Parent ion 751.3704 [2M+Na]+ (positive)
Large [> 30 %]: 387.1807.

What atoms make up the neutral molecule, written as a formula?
C21H24N4O2
Instrument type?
Bruker timsTOF Pro 2
Which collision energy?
40 eV
CCS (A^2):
284.0
